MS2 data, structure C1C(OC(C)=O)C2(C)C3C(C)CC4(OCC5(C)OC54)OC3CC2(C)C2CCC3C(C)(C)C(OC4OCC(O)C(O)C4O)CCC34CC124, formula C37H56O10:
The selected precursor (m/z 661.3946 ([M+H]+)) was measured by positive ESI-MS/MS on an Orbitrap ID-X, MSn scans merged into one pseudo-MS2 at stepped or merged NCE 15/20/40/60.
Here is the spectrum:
57.0333 ... 21, 73.0281 ... 34, 91.0541 ... 21, 93.0698 ... 24, 95.0854 ... 33, 105.0697 ... 28, 107.0851 ... 20, 117.0699 ... 17, 119.0855 ... 33, 121.1011 ... 20, 131.0855 ... 19, 133.1010 ... 16, 145.1013 ... 21, 147.1166 ... 18, 187.1477 ... 16, 311.2375 ... 17, 365.2850 ... 22, 433.3104 ... 51, 451.3217 ... 100, 469.3318 ... 30
